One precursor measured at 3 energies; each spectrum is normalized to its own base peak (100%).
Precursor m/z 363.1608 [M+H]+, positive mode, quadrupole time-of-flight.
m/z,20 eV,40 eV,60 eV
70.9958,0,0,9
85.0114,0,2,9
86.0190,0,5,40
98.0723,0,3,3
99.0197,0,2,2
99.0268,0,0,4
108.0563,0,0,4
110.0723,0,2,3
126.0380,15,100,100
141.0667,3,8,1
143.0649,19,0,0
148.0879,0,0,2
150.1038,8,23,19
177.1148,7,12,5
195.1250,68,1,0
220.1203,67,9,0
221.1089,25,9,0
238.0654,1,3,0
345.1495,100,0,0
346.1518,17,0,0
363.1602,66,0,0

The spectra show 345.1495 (C16H21N6OS+) as the strongest signal at low energy, with 126.0380 (C6H8NS+) taking its place at high energy.
FORMULA	C16H22N6O2S
NAME	3-[(4,5-dimethyl-1,3-thiazol-2-yl)methyl]-1-[1-(1-methyl-1H-pyrazol-3-yl)-2-oxopiperidin-3-yl]urea
SMILES	c1cn(C)nc1N1CCCC(NC(=O)NCc2nc(C)c(C)s2)C1=O
